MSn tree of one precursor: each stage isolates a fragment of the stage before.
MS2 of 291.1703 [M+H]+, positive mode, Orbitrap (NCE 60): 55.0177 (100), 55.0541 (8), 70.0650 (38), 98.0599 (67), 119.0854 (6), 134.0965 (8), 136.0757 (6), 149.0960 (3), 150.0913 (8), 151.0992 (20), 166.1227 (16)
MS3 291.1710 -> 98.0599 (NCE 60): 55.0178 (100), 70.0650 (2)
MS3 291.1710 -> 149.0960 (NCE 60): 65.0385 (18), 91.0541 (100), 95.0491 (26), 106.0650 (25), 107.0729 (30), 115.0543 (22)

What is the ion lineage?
C16H23N2O3+ -(C11H15NO2)-> C5H8NO+
C16H23N2O3+ -(C6H10N2O2)-> C10H13O+
- Neutral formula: C16H22N2O3
- Putative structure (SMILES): Cc1cc(OC)c(C)c(C)c1NC(=O)C1CCCC(=O)N1
